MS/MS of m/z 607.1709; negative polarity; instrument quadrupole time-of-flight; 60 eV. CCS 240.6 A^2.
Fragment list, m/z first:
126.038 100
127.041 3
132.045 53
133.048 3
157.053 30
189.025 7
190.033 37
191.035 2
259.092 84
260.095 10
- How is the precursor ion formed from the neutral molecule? [2M-H]-
- Enter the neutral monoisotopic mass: 304.0882
- Formula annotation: C15H16N2O3S
- Substructures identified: carboxylic acid, amide, benzene ring, thiazole
- Give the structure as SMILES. CC(C)c1ncc(C(=O)Nc2cccc(CC(=O)O)c2)s1
